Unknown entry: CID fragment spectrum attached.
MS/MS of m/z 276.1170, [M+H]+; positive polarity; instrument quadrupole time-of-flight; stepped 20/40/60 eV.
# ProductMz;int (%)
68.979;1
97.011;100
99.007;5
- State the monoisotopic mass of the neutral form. 275.1092
- What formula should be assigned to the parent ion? C14H18N3OS+
- m/z 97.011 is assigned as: C5H5S+
- Neutral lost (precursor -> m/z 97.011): C9H13N3O
- Suggest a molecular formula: C14H17N3OS
- Proposed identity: 5-cyclopropyl-N-ethyl-N-[(thiophen-2-yl)methyl]-1H-pyrazole-3-carboxamide
- Can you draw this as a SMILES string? CCN(Cc1cccs1)C(=O)c1cc(C2CC2)[nH]n1
